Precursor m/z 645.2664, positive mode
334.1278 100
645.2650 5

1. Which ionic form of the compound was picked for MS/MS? [2M+Na]+
2. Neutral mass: 311.1382
3. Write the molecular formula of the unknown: C16H17N5O2
4. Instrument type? Bruker timsTOF Pro 2
5. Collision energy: 20 eV
6. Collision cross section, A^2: 272.7
